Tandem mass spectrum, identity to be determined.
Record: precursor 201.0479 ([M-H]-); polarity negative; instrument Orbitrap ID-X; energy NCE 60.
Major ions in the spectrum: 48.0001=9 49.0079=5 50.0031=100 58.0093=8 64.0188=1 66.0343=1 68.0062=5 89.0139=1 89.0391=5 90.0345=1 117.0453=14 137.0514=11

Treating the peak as [M-H]- leaves a neutral of 201.0479 + 1.0073 = 202.0552 Da.
Elemental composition C8H8F2N2O2 (-1.0 ppm, RDBE 5), picked from 5 formulas within 5 ppm.
Here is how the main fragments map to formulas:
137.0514 C7H6FN2-, loss of CHFO2
117.0453 C7H5N2-, loss of CH2F2O2
Correct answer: c1c(C(=O)O)c(C(F)F)nn1C1CC1 with formula C8H8F2N2O2
